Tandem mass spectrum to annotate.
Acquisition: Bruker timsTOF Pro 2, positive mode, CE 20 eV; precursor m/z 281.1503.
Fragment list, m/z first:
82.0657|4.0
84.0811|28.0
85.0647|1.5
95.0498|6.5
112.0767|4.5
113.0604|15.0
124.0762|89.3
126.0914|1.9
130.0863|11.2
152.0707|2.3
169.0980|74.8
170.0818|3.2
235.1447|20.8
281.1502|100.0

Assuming [M+H]+, what neutral mass results? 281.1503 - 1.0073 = 280.1430 Da.
19 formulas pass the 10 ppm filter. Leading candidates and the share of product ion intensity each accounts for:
C14H20N2O4 +2.6 ppm, 100%
C12H22F2N2OS +3.3 ppm, 53%
C8H21N6O3P +6.2 ppm, 99%
C12H17FN6O -6.3 ppm, 65%
The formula C14H20N2O4 best accounts for the observed fragments, at +2.6 ppm and RDBE 6.
Explained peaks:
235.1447 C13H19N2O2+, loss of formic acid (or H2O + CO) (CH2O2)
169.0980 C8H13N2O2+, loss of C6H8O2
130.0863 C6H12NO2+, loss of C8H9NO2
124.0762 C7H10NO+, loss of C7H11NO3
113.0604 C6H9O2+, loss of C8H12N2O2
112.0767 C6H10NO+, loss of C8H11NO3
95.0498 C6H7O+, loss of C8H14N2O3
84.0811 C5H10N+, loss of C9H11NO4
82.0657 C5H8N+, loss of C9H13NO4
Substructure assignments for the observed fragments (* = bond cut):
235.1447 *C(C)(NC(=O)C(C)c1c(C)noc1C)C1CC1
169.0980 *NC(=O)C(C)c1c(C)noc1C
130.0863 *NC(C)(C(=O)O)C1CC1
124.0762 *C(C)c1c(C)noc1C
It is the C14H20N2O4 compound drawn as Cc1noc(C)c1C(C)C(=O)NC(C)(C(=O)O)C1CC1.
